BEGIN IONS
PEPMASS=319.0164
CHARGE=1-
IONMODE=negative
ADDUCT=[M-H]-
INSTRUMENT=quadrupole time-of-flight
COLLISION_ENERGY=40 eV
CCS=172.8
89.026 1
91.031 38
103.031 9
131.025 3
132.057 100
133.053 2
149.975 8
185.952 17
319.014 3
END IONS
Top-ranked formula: C14H10Cl2N4O. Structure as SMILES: n1nc2ccc(C(=O)Nc3ccc(Cl)c(Cl)c3)cn2c1C.
